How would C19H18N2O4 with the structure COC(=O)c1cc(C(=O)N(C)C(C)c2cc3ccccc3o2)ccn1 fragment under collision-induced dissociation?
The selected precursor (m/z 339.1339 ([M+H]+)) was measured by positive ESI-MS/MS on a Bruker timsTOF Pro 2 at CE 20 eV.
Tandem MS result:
over 30% at m/z 339.135.
5 to 30% at m/z 307.108, 279.114, 248.071, 220.076, 195.077, 174.092, 166.066, 163.050, 138.055, 135.056.
up to 5% at m/z 251.119, 145.065.
